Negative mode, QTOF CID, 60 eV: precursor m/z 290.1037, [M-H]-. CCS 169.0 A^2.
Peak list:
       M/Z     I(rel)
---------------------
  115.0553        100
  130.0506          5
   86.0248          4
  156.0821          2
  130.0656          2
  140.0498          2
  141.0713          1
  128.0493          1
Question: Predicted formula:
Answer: C15H17NO5
Question: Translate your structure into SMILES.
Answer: O=C(NC1CC(C(=O)O)c2ccccc21)C1COCCO1
Question: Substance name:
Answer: 3-(1,4-dioxane-2-amido)-2,3-dihydro-1H-indene-1-carboxylic acid
